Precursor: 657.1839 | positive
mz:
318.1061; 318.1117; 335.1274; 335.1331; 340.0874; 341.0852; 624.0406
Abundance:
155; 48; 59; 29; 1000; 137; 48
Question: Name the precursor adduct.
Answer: [2M+Na]+
Question: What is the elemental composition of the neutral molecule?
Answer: C16H13F2N3O2
Question: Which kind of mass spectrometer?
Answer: Bruker timsTOF Pro 2
Question: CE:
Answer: 20 eV
Question: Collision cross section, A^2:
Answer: 230.9
